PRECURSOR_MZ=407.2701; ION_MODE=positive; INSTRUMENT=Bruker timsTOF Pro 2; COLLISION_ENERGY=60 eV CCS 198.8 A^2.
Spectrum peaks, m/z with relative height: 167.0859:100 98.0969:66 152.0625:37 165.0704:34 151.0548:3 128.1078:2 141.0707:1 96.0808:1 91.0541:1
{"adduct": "[M+H]+", "formula": "C26H34N2O2", "name": "1-{4-[(2,6-dimethylmorpholin-4-yl)methyl]piperidin-1-yl}-2,2-diphenylethan-1-one", "smiles": "CC1CN(CC2CCN(C(=O)C(c3ccccc3)c3ccccc3)CC2)CC(C)O1"}
